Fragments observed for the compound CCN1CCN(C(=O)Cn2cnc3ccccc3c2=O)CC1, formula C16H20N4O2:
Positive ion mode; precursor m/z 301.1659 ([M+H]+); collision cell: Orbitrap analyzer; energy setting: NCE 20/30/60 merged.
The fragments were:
ProductMz | 301.1664 | 187.0503 | 177.0658 | 159.0551 | 132.0440 | 130.0285 | 129.0444 | 115.1229 | 72.0805
Rel. Int. | 54 | 100 | 9 | 86 | 3 | 14 | 67 | 62 | 4
